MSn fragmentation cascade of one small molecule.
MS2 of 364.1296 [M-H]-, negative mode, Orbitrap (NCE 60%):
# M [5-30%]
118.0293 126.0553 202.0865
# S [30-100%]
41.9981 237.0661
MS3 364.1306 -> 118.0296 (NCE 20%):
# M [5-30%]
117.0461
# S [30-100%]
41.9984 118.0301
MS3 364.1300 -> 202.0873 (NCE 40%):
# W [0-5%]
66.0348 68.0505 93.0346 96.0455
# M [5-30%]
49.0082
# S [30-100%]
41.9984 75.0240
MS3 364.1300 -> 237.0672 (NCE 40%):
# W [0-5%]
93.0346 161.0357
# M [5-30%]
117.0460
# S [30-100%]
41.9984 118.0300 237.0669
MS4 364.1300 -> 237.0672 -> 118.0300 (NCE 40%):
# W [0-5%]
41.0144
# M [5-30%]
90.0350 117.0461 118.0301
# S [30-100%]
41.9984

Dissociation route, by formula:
C20H18N3O4- -(C6H9NO2)-> C14H9N2O2-
FORMULA	C20H19N3O4
SMILES	O=C(NC(CO)C1CC1)c1ccc2c(=O)n(-c3ccccc3)c(=O)[nH]c2c1
